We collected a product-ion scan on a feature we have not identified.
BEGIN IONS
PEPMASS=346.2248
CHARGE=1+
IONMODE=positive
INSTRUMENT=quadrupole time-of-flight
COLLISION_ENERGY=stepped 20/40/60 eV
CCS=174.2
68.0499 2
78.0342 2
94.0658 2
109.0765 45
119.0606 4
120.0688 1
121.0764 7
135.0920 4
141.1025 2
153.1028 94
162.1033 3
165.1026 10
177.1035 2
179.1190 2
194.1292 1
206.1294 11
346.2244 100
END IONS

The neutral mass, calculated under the [M+H]+ assumption, is 346.2248 - 1.0073 = 345.2175 Da.
Mass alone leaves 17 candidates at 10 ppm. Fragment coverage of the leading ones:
C15H28FN5O3 -0.3 ppm, 91%
C16H32N3O3P -1.8 ppm, 91%
C18H27N5O2 +3.0 ppm, 99%
The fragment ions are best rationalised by C18H27N5O2 (delta +3.0 ppm, RDBE 8).
Which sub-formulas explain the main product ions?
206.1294 C11H16N3O+, loss of C7H12N2O
165.1026 C9H13N2O+, loss of C9H15N3O
153.1028 C8H13N2O+, loss of C10H15N3O
135.0920 C8H11N2+, loss of C10H17N3O2
121.0764 C7H9N2+, loss of C11H19N3O2
119.0606 C7H7N2+, loss of C11H21N3O2
109.0765 C6H9N2+, loss of C12H19N3O2
The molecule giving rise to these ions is Cc1nn(CCO)c(C)c1CNCc1ccnc(N2CCOCC2)c1 (C18H27N5O2).
